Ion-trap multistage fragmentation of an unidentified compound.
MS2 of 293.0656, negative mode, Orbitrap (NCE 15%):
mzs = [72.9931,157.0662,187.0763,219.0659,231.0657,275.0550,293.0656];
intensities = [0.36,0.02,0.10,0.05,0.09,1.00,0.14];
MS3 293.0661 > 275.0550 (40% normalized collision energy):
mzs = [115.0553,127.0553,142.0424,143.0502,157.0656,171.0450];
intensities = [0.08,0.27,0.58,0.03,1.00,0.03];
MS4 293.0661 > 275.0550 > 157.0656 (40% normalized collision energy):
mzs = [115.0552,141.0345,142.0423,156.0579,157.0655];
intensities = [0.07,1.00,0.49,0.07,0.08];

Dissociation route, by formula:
C14H13O7- -(H2O)-> C14H11O6-
Q: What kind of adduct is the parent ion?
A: [M-H]-
Q: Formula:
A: C14H14O7
Q: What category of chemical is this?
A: Phenylpropanoids and polyketides > Isocoumarins and derivatives
Q: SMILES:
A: COc1cc(OC)c2c(=O)oc(CC(O)C(=O)O)cc2c1
